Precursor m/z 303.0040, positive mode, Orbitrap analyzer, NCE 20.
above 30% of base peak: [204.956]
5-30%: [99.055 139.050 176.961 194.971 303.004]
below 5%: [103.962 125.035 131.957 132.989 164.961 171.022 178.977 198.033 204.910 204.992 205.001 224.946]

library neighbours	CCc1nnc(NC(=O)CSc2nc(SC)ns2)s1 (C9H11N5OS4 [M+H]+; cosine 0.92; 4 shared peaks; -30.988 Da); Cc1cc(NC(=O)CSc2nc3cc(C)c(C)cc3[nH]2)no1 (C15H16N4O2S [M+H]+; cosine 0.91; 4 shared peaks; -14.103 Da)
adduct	[M+H]+
formula	C9H10N4O2S3
groups	amide, thioether
smiles	CSc1nsc(SCC(=O)Nc2cc(C)on2)n1
